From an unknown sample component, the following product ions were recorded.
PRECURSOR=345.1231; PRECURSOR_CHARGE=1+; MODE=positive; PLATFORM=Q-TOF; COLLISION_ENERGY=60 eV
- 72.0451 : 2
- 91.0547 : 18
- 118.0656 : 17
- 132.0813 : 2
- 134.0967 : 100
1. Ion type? [M+H]+
2. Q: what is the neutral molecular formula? C16H17ClN6O
3. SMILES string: CN(C)C(=O)C(c1ccccc1)n1cc(Cn2cc(Cl)cn2)nn1
